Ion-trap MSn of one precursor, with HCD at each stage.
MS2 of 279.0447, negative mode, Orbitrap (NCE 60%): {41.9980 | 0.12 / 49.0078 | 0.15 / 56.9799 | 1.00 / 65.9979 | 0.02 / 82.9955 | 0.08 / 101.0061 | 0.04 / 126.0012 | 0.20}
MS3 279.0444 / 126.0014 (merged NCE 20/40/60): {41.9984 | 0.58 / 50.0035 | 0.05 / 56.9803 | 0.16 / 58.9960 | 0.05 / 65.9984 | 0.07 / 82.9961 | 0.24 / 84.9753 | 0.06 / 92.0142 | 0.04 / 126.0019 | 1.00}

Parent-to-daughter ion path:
C12H11N2O4S-, minus C7H7NO3 gives C5H4NOS-
{"adduct": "[M-H]-", "formula": "C12H12N2O4S", "smiles": "Cc1noc(C)c1CNC(=O)c1ccc(C(=O)O)s1"}
